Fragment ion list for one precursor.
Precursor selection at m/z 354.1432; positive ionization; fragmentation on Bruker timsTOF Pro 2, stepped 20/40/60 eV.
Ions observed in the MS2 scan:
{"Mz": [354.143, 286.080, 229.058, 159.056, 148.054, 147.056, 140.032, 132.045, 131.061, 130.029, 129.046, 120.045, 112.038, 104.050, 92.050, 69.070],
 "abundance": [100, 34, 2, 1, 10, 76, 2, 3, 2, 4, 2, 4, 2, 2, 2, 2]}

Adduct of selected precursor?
[M+H]+
Neutral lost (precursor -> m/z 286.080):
C5H8
Molecular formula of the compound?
C17H18F3N3O2
DBE:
9
Candidate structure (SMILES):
c1ccc2ncn(CC(=O)N(CC(F)(F)F)C(C)C3CC3)c(=O)c2c1
